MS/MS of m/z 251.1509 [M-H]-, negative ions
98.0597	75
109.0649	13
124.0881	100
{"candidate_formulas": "C7H21ClN8 (+1.6 ppm), C12H20N4O2 (-1.8 ppm), C11H24O6 (+3.5 ppm), C9H21FN4O3 (-6.3 ppm), C11H25ClN2O2 (-9.0 ppm); 9 CHNOPSFCl formulas within 10 ppm", "formula": "C12H20N4O2", "fragments": "124.0881 C6H10N3-; 98.0597 C5H8NO-", "groups": "alcohol; urea; pyrrolidine; pyrazole", "smiles": "CCc1cc(NC(=O)N2CCC(CO)C2)n(C)n1", "instrument": "Bruker timsTOF Pro 2", "collision_energy": "40 eV", "ccs": "186.5"}
